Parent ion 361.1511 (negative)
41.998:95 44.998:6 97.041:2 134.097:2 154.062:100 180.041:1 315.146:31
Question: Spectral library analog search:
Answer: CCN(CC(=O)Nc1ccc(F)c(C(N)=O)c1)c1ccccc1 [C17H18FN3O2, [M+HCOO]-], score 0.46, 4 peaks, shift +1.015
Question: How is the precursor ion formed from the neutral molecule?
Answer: [M+HCOO]-
Question: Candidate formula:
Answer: C16H20N4O3
Question: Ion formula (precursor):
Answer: C17H21N4O5-
Question: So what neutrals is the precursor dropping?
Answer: CH2O2 (formic acid from the adduct) to 315.146
Question: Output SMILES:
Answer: [nH]1c(=O)c(CNC(=O)Nc2ccc(CC)c(C)c2)cn(C)c1=O
Question: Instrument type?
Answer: Orbitrap ID-X, MSn scans merged into one pseudo-MS2
Question: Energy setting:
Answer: merged NCE 15/20/40/60
